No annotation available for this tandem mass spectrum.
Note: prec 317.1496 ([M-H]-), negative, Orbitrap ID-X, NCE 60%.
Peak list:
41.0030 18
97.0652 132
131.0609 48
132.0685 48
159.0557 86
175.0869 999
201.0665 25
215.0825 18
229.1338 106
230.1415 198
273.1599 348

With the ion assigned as [M-H]-, the free molecule has mass 317.1496 + 1.0073 = 318.1569.
Within 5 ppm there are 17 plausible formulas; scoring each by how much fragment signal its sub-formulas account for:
C11H23N6O3P -0.2 ppm, 77%
C10H19FN8O3 +1.5 ppm, 79%
C17H22N2O4 -3.4 ppm, 100%
C8H24FN6O4P -3.7 ppm, 98%
C15H21F3N2O2 +4.3 ppm, 71%
Assigned: C17H22N2O4; ppm error -3.4; rings + double bonds 8.
Product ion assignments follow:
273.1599 C16H21N2O2-, loss of carbon dioxide (CO2)
229.1338 C14H17N2O-, loss of C3H4O3
175.0869 C10H11N2O-, loss of C7H10O3
159.0557 C9H7N2O-, loss of C8H14O3
132.0685 C8H8N2-, loss of C9H13O4
131.0609 C8H7N2-, loss of C9H14O4
97.0652 C6H9O-, loss of C11H12N2O3
Give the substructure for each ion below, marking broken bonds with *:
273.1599 *CC(C)(C)CC(=O)Nc1ccc2c(c1)CCN2C(C)=O
229.1338 *CC(C)(C)CC(=O)Nc1ccc2c(c1)CCN2*
175.0869 *Nc1ccc2c(c1)CCN2C(C)=O
132.0685 *Nc1ccc2c(c1)CCN2*
These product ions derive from CC(=O)N1CCc2cc(NC(=O)CC(C)(C)CC(=O)O)ccc21, molecular formula C17H22N2O4.
